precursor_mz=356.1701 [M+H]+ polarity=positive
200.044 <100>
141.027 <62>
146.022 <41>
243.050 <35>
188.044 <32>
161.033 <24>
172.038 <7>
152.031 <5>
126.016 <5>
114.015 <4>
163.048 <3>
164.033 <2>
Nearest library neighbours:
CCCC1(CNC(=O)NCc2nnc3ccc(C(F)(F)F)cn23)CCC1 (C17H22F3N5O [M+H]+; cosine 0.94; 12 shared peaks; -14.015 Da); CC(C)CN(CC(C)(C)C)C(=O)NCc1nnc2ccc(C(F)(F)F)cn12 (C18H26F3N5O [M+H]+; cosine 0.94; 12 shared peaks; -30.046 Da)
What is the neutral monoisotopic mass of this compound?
355.1620
Candidate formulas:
C16H20F3N5O (+2.3 ppm), C16H26ClN5S (+8.7 ppm), C16H26N3O4P (-9.2 ppm); 47 CHNOPSFCl formulas within 10 ppm
Elemental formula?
C16H20F3N5O
MS2 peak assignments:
243.050 C9H6F3N4O+; 200.044 C8H5F3N3+; 188.044 C7H5F3N3+
Unsaturation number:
8
Give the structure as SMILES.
CC(N(C)C(=O)NCc1nnc2ccc(C(F)(F)F)cn12)C1(C)CC1
Instrument:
Bruker timsTOF Pro 2
Which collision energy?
60 eV
Collision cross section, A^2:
182.2
